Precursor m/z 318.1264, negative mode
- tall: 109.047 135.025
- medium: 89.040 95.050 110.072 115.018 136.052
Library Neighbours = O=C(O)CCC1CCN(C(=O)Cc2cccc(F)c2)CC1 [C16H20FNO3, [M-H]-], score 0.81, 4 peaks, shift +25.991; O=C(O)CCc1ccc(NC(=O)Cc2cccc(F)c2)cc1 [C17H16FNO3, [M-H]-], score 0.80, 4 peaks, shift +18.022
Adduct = [M-H]-
Candidate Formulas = C9H18FN9OS (-0.7 ppm), C16H18FN3O3 (+1.4 ppm), C13H22ClF4NO (+3.4 ppm), C8H22FN5O5S (+3.5 ppm); 44 CHNOPSFCl formulas within 10 ppm
Formula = C16H18FN3O3
Smiles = Cc1nn(CCC(=O)O)c(C)c1NC(=O)Cc1cccc(F)c1
Instrument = Bruker timsTOF Pro 2
Collision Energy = 60 eV
Ccs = 170.0
